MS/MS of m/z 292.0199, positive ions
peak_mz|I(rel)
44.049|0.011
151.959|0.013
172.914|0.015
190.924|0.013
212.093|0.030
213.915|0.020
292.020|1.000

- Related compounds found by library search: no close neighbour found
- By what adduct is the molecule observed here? [M+H]+
- Neutral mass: 291.0120
- Molecular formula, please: C11H10BrN5
- Candidate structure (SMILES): Brc1c(NC2=NCCN2)ccc2nccnc12
- Which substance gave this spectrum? brimonidine
- Instrument: Orbitrap ID-X
- Which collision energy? NCE 20%
